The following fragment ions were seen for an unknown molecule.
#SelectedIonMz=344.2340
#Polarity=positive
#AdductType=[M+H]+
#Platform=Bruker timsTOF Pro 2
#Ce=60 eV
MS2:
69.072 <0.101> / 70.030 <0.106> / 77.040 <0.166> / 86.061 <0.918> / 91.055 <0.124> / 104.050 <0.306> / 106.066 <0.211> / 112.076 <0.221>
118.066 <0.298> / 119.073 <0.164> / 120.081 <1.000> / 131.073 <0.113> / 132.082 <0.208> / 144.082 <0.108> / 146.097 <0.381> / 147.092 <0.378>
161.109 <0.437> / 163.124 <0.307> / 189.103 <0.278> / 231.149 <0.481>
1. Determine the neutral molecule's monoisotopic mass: 343.2260
2. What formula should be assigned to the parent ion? C20H30N3O2+
3. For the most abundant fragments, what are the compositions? 231.149 C14H19N2O+; 161.109 C10H13N2+; 146.097 C10H12N+; 120.081 C8H10N+; 86.061 C4H8NO+
4. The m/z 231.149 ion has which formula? C14H19N2O+
5. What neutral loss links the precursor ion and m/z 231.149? C6H11NO
6. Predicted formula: C20H29N3O2
7. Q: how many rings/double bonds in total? 8
8. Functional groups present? amide, aniline nitrogen, benzene ring, piperazine
9. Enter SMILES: O=C(NCCCC(=O)N1CCN(c2ccccc2)CC1)C1CCCC1
10. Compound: N-[4-oxo-4-(4-phenylpiperazin-1-yl)butyl]cyclopentanecarboxamide
